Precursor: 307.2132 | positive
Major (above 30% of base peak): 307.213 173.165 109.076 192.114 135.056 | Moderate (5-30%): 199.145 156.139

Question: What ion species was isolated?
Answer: [M+H]+
Question: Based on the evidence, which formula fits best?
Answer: C16H26N4O2
Question: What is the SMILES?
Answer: n1ccc(NC(=O)NCCCN2CC(C)OC(C)C2)c(C)c1
Question: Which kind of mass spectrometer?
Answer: Bruker timsTOF Pro 2
Question: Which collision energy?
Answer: 20 eV
Question: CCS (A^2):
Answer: 178.4
